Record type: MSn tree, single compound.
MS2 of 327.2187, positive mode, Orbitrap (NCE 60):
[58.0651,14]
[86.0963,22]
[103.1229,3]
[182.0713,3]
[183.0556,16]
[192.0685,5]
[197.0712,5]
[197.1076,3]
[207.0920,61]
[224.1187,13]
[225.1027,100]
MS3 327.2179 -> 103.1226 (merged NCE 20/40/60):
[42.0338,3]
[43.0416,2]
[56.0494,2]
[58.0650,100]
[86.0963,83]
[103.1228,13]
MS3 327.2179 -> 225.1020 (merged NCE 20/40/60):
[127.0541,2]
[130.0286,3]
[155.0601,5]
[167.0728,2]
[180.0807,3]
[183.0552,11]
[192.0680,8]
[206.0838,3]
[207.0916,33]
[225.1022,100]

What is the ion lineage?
C19H27N4O+ -(C14H12N2O)-> C5H15N2+
C19H27N4O+ -(C5H14N2)-> C14H13N2O+
ADDUCT	[M+H]+
FORMULA	C19H26N4O
SMILES	[nH]1nc(-c2ccccc2C(=O)NCCCN(C)C)c2c1CCCC2
